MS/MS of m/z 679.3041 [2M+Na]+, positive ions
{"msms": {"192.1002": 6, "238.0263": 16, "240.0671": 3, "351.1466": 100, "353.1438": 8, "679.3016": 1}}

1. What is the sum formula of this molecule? C14H24N4O3S
2. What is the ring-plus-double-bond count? 5
3. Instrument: Bruker timsTOF Pro 2
4. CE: 20/40/60 eV combined
5. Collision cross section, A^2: 255.3
